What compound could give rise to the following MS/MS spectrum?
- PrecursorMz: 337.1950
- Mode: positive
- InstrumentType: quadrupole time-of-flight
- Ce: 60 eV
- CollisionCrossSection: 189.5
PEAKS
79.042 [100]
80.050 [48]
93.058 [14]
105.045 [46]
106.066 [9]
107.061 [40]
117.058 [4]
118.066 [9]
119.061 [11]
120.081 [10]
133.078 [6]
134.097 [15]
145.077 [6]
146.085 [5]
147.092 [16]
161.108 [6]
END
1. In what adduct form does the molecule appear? [M+H]+
2. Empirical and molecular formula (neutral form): C18H28N2O2S
3. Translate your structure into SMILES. CC1(CS(=O)(=O)N2CC(C)(C)C2c2ccncc2)CCCCC1
